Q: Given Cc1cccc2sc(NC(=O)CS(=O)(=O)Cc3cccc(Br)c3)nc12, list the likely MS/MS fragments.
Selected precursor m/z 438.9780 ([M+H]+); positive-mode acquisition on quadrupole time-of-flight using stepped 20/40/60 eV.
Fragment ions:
438.981 : 92 "C17H16BrN2O3S2+" / 333.008 : 8 / 211.005 : 6 / 206.051 : 13 "C10H10N2OS+" / 205.044 : 7 "C10H9N2OS+" / 191.030 : 14 / 191.026 : 34 / 168.966 : 59 "C7H6Br+" / 168.961 : 8 / 165.050 : 55 / 164.041 : 100 "C8H8N2S+" / 163.033 : 11 "C8H7N2S+" / 90.048 : 9 "C7H6+" / 90.044 : 9 / 89.038 : 7 "C7H5+"
